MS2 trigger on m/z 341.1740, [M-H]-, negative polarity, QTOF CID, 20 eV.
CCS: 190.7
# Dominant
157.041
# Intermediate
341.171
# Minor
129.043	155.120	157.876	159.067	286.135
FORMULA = C17H22N6O2
SMILES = CC(=O)N1CCN(C(=O)Cc2ccc(-n3cnnn3)cc2)C(C)(C)C1
